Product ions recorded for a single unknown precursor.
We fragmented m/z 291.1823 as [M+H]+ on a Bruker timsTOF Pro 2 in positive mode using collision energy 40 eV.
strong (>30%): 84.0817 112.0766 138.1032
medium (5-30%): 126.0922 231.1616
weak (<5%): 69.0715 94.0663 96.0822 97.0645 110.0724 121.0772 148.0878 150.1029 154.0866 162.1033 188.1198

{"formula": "C15H22N4O2", "groups": "amide; piperidine; pyrazole", "smiles": "C1CC(C(=O)Nc2cc(C3CC3)n(C)n2)CN(C(C)=O)C1"}
